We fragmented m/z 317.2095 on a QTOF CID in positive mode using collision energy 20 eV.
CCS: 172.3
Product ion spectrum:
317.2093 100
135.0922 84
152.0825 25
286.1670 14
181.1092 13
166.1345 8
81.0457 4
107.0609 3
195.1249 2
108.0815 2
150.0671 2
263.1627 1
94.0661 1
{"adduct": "[M+H]+", "formula": "C16H24N6O", "precursor_ion": "C16H25N6O+", "fragments": "286.1670 C15H20N5O+, 181.1092 C8H13N4O+, 166.1345 C9H16N3+, 152.0825 C7H10N3O+, 135.0922 C8H11N2+", "neutral_losses": "CH5N (methylamine) to 286.1670", "groups": "tertiary amine, pyrazole", "smiles": "CN(Cc1ccnn1CC1CC1)CC1OCCC1c1ncn[nH]1"}
